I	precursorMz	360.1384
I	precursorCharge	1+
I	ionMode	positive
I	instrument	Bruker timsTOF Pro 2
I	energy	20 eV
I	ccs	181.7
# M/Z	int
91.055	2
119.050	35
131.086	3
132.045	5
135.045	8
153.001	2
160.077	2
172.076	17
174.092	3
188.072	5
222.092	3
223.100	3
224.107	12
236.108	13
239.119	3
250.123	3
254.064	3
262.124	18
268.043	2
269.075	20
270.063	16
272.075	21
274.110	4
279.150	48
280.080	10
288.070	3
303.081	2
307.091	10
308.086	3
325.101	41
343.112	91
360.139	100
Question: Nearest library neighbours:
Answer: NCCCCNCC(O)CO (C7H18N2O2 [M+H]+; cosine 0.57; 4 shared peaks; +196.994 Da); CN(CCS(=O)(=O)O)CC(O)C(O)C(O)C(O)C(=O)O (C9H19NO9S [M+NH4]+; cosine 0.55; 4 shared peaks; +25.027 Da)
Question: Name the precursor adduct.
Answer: [M+H]+
Question: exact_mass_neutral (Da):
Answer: 359.1304
Question: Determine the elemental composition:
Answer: C18H21N3O3S
Question: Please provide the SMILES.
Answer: c1(CN)cccc(C(=O)Nc2ccc(C)c(S(=O)(=O)NC3CC3)c2)c1
